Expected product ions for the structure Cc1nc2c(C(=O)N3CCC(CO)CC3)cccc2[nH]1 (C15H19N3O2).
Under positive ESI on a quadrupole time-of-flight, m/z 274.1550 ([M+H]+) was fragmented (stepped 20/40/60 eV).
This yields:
mass | INTENSITY
:--- | :---
90.035 | 5
98.098 | 3
104.050 | 9
131.061 | 38
159.057 | 100
274.155 | 30
Ion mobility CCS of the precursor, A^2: 168.3
